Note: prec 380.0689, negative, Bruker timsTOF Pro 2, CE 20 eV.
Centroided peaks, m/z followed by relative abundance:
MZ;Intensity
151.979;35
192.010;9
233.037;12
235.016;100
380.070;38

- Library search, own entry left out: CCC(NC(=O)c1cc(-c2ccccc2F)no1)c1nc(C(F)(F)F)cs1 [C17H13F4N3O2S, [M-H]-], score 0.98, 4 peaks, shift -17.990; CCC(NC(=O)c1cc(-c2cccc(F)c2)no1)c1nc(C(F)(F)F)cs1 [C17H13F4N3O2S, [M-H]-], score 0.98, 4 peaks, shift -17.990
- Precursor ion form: [M-H]-
- What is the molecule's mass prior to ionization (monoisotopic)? 381.0759
- Formula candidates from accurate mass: C23H7N7 (-0.3 ppm), C17H14F3N3O2S (+0.8 ppm), C13H18Cl2FN5O3 (-2.4 ppm), C17H12ClN7O2 (+5.4 ppm), C16H13F6NO3 (-9.9 ppm); 158 CHNOPSFCl formulas within 10 ppm
- What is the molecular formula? C17H14F3N3O2S
- Major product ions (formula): 235.016 C8H6F3N2OS-, 192.010 C7H5F3NS-, 151.979 C4HF3NS-
- Write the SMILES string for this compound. CCC(NC(=O)c1cc(-c2ccccc2)no1)c1nc(C(F)(F)F)cs1
